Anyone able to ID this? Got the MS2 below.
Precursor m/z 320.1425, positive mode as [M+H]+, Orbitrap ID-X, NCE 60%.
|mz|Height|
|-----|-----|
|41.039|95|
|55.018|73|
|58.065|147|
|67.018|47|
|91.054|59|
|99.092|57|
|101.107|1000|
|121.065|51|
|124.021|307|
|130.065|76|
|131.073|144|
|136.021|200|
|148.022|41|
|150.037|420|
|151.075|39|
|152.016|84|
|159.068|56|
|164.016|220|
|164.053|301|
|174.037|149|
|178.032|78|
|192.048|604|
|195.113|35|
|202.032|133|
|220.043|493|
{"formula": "C16H21N3O2S", "smiles": "CN1CCN(C(=O)CC2CSc3ccccc3NC2=O)CC1"}
